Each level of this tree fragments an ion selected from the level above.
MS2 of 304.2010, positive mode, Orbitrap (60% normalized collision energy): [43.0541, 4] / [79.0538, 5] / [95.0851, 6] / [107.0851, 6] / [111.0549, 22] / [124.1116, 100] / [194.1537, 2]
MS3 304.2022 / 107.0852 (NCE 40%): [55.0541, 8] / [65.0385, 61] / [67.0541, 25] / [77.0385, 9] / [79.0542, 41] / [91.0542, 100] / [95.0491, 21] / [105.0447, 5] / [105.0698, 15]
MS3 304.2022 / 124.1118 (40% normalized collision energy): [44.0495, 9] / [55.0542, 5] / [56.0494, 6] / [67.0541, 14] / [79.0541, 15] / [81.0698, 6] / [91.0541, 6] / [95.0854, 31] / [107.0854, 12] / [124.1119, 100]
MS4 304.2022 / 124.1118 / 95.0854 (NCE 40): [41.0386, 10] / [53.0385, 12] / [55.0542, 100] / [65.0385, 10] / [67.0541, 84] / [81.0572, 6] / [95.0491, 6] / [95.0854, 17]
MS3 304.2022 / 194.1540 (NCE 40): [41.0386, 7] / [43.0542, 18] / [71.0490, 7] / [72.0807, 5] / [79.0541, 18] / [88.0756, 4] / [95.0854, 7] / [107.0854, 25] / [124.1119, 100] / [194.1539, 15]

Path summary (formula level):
C17H26N3O2+, minus C9H15N3O2 gives C8H11+
C17H26N3O2+, minus C9H12N2O2 gives C8H14N+, minus CH3N gives C7H11+
C17H26N3O2+, minus C5H6N2O gives C12H20NO+
{"adduct": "[M+H]+", "formula": "C17H25N3O2", "smiles": "Cc1cnc(OCC23CCCC2CN(C(=O)C(C)C)C3)nc1"}
